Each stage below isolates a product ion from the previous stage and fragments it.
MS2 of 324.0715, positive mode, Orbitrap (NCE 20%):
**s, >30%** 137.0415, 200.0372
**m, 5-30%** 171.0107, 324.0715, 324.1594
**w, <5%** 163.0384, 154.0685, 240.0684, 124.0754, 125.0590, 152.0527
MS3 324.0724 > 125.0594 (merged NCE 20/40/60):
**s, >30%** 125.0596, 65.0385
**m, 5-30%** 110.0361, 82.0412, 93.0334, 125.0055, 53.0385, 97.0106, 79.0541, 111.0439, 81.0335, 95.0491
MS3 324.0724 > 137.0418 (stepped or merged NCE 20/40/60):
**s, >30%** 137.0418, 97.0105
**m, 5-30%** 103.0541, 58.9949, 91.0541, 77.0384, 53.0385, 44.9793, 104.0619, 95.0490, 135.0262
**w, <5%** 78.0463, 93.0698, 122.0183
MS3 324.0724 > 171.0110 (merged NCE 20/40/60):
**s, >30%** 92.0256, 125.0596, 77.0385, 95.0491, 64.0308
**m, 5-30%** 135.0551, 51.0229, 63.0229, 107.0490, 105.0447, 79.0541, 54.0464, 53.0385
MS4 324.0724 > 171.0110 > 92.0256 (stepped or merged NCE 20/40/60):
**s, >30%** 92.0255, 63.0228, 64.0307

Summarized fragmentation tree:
C15H18NO3S2+ -(C7H9NO3S)-> C8H9S+
C15H18NO3S2+ -(C8H11NS)-> C7H7O3S+ -(CH3O2S)-> C6H4O+
{"adduct": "[M+H]+", "formula": "C15H17NO3S2", "smiles": "C1CN(S(=O)(=O)c2cccc(OC)c2)CC1c1cccs1"}
